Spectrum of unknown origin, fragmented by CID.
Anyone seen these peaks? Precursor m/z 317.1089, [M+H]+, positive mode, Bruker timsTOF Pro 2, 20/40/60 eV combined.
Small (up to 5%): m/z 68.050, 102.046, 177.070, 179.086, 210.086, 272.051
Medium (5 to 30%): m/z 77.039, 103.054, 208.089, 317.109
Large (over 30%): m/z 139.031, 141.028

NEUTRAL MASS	316.1012
PRECURSOR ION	C14H22ClN2O2S+
FRAGMENTS	208.089 C12H15ClN+, 139.031 C8H8Cl+, 103.054 C8H7+, 77.039 C6H5+
DIAGNOSTIC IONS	77.039 = phenyl
FORMULA	C14H21ClN2O2S
RDBE	5
GROUPS	tertiary amine; sulfonamide; benzene ring; pyrrolidine; aryl chloride
SMILES	CCNS(=O)(=O)C1CCN(Cc2ccc(C)c(Cl)c2)C1
